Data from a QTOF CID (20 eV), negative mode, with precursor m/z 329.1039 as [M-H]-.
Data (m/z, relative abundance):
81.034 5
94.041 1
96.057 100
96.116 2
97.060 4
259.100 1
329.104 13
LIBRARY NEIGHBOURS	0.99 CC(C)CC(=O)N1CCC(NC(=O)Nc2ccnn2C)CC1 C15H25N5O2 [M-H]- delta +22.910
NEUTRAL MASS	330.1104
FORMULA	C14H14F4N4O
SMILES	Cn1nccc1NC(=O)NC(C)(c1ccc(F)cc1)C(F)(F)F
